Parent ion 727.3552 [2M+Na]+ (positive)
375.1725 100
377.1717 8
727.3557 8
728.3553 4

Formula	C18H28N2O3S
Rdbe	6
Instrument	Bruker timsTOF Pro 2
Collision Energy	20 eV
Ccs	277.6
